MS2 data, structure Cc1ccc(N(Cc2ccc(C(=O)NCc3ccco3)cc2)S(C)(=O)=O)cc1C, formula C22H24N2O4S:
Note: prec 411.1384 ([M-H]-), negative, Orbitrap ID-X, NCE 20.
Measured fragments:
LARGE (> 30 %) | 78.9853, 198.0586
MEDIUM (5–30 %) | 411.1384, 61.9878
